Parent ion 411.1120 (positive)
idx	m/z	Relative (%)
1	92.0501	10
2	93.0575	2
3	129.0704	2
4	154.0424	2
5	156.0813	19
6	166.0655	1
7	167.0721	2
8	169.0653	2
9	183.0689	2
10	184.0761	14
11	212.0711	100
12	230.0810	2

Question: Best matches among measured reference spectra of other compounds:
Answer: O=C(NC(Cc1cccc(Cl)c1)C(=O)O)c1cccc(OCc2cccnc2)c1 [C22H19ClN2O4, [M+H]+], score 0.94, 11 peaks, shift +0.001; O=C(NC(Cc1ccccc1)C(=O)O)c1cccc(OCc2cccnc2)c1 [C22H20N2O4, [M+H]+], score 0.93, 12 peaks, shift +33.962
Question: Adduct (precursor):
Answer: [M+H]+
Question: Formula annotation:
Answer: C22H19ClN2O4
Question: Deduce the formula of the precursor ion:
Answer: C22H20ClN2O4+
Question: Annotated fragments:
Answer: 212.0711 C13H10NO2+, 184.0761 C12H10NO+, 156.0813 C11H10N+
Question: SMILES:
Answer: O=C(NC(Cc1ccccc1Cl)C(=O)O)c1cccc(OCc2cccnc2)c1
Question: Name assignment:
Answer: 3-(2-chlorophenyl)-2-({3-[(pyridin-3-yl)methoxy]phenyl}formamido)propanoic acid
Question: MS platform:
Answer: Bruker timsTOF Pro 2
Question: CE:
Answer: 40 eV
Question: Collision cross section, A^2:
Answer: 187.8
